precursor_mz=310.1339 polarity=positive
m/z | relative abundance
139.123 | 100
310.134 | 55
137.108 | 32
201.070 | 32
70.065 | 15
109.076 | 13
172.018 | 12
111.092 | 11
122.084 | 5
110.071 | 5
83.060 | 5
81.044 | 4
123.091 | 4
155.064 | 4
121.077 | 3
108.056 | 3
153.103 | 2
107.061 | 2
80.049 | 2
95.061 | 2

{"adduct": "[M+H]+", "neutral_mass": "309.1259", "candidate_formulas": "C13H19N5O2S (+2.2 ppm), C12H21ClF5N (-5.3 ppm), C13H16FN5O3 (+9.4 ppm); 33 CHNOPSFCl formulas within 10 ppm", "formula": "C13H19N5O2S", "fragments": "201.070 C8H13N2O2S+, 139.123 C8H15N2+, 137.108 C8H13N2+, 111.092 C6H11N2+, 109.076 C6H9N2+", "smiles": "CCc1nn(C)c(CC)c1S(=O)(=O)Nc1nccc(C)n1", "instrument": "Bruker timsTOF Pro 2", "collision_energy": "stepped 20/40/60 eV", "ccs": "170.6"}
